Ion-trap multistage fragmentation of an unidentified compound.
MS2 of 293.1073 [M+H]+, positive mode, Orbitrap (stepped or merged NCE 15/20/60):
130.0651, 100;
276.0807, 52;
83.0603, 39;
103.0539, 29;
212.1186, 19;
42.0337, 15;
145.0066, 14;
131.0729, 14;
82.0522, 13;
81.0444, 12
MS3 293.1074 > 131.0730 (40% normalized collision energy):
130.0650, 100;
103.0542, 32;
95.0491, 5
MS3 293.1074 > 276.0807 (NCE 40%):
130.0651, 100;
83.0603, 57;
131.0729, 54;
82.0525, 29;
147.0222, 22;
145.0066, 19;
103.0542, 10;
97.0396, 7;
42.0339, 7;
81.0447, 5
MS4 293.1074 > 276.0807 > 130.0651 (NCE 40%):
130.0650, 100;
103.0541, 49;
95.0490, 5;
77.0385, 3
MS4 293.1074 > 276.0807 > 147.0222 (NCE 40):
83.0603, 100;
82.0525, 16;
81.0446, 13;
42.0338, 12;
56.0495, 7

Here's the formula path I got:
C13H17N4O2S+ -(C4H8N3O2S)-> C9H9N+
C13H17N4O2S+ -(H3N)-> C13H14N3O2S+ -(C4H6N2O2S)-> C9H8N+
C13H17N4O2S+ -(H3N)-> C13H14N3O2S+ -(C9H7N)-> C4H7N2O2S+
Q: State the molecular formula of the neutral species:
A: C13H16N4O2S
Q: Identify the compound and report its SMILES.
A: c1cccc2c1C(N)C(NS(=O)(=O)c1cn(C)cn1)C2
Q: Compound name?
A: N-[(1R,2R)-1-amino-2,3-dihydro-1H-inden-2-yl]-1-methyl-1H-imidazole-4-sulfonamide
